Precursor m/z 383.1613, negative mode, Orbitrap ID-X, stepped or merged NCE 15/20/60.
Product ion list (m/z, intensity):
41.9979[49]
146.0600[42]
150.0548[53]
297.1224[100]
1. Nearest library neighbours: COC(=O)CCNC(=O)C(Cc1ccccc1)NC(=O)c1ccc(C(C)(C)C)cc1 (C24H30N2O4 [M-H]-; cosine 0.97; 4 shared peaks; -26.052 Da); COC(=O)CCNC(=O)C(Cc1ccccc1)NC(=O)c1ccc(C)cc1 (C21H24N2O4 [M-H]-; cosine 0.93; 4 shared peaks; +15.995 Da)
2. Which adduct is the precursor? [M-H]-
3. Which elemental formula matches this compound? C21H24N2O5
4. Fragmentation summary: 41.9979 CNO-
5. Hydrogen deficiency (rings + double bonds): 11
6. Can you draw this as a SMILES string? COC(=O)CCNC(=O)C(Cc1ccccc1)NC(=O)c1ccc(OC)cc1
